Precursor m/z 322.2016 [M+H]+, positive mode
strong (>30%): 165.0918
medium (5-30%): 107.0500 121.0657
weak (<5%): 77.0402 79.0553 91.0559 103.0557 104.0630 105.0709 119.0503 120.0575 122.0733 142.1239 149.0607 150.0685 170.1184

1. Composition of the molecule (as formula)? C18H27NO4
2. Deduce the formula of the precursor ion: C18H28NO4+
3. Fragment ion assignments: 165.0918 C10H13O2+, 150.0685 C9H10O2+, 149.0607 C9H9O2+, 122.0733 C8H10O+, 121.0657 C8H9O+, 107.0500 C7H7O+, 91.0559 C7H7+
4. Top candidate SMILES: COc1cc(C)c(CN(C)C(=O)C2(O)CCCCC2)cc1OC
5. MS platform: Bruker timsTOF Pro 2
6. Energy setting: stepped 20/40/60 eV
7. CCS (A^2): 181.0
